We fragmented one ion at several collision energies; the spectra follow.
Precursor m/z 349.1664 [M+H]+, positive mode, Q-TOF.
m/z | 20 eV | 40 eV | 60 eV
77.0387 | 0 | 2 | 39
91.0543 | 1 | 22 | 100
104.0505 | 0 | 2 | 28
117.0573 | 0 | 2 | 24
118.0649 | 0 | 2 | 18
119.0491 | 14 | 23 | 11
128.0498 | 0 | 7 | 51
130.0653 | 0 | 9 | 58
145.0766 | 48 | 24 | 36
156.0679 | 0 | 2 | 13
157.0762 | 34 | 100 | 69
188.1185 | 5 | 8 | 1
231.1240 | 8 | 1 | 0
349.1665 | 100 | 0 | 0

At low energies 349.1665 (C20H21N4O2+) dominates the spectrum; 91.0543 (C7H7+) does so at high energies.
Identify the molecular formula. C20H20N4O2
In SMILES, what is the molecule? CN(Cc1cnn(-c2ccccc2)c1)C(=O)NC1COc2ccccc21
Proper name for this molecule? 1-(2,3-dihydro-1-benzofuran-3-yl)-3-methyl-3-[(1-phenyl-1H-pyrazol-4-yl)methyl]urea
